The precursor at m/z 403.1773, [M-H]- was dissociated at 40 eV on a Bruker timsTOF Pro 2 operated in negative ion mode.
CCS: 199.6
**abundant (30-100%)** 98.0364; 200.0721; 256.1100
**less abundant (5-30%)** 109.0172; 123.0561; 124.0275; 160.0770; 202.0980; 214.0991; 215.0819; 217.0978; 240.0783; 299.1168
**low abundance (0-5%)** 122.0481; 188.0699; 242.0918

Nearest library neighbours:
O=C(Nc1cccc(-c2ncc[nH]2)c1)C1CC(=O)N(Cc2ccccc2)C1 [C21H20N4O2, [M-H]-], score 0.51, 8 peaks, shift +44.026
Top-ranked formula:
C23H24N4O3
Q: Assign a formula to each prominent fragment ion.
256.1100 C14H14N3O2-; 123.0561 C6H7N2O-; 98.0364 C3H4N3O-
What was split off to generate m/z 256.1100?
C9H9NO
Canonical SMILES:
O=C(Cc1noc(C2CC(=O)N(Cc3ccccc3)C2)n1)NCCc1ccccc1
